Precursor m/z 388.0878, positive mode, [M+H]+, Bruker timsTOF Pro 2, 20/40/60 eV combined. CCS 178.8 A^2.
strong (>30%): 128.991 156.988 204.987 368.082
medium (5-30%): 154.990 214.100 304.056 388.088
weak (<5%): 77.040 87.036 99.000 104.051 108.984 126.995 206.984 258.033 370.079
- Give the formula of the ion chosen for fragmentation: C16H17ClF2N3O4+
- Which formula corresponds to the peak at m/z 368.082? C16H16ClFN3O4+
- What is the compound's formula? C16H16ClF2N3O4
- Number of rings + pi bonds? 9
- Substructures: amide; methoxy; benzene ring; pyrrolidine; aryl chloride
- Give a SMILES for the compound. C1C(OC)CN(C(=O)c2cc(Cl)ccc2OC(F)F)C1c1nc(C)no1
